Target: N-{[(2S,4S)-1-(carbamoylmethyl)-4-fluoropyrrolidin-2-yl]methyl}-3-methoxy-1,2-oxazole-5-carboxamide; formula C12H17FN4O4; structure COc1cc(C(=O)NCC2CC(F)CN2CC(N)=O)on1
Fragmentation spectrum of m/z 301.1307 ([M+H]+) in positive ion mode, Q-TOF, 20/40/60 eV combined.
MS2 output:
strong (>30%): 256.1112
medium (5-30%): 94.0663 114.0724 126.0196 301.1311
weak (<5%): 159.0939 227.0834 236.1037
Ion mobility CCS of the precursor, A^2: 168.1
